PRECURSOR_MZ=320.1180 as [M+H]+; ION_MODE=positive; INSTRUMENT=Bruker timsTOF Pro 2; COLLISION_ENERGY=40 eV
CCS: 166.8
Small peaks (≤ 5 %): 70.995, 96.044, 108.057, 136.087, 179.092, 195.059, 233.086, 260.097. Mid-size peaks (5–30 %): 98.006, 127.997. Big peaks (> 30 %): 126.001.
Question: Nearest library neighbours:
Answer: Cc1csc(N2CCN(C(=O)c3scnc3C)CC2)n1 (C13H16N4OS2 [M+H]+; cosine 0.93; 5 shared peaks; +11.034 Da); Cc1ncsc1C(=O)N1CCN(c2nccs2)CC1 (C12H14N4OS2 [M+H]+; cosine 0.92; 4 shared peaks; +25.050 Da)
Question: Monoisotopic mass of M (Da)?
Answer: 319.1103
Question: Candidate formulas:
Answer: C15H23Cl2NO2 (+0.4 ppm), C14H17N5O2S (+1.3 ppm), C11H18FN5O3S (-2.2 ppm), C14H22FNO2S2 (+9.8 ppm); 52 CHNOPSFCl formulas within 10 ppm
Question: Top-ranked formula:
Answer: C14H17N5O2S
Question: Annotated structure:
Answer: CC(=O)Nc1ccn(C2CCN(C(=O)c3scnc3C)C2)n1
